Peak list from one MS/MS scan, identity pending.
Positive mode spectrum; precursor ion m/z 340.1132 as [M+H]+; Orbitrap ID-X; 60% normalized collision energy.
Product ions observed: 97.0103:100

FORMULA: C17H22ClNO2S
SMILES: CCC(C)NCc1cc(Cl)c(OCc2cccs2)c(OC)c1
